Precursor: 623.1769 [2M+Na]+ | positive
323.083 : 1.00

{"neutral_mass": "300.0932", "formula": "C16H16N2O2S", "instrument": "Bruker timsTOF Pro 2", "collision_energy": "40 eV", "ccs": "291.5"}
